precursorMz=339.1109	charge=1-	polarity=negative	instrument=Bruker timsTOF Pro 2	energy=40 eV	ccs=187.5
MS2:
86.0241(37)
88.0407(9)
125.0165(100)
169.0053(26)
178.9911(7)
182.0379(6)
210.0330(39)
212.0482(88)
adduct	[M-H]-
neutral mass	340.1190
formula	C16H21ClN2O4
smiles	Cc1cc(Cl)ccc1C(=O)N1CCOC(CN(C)CC(=O)O)C1
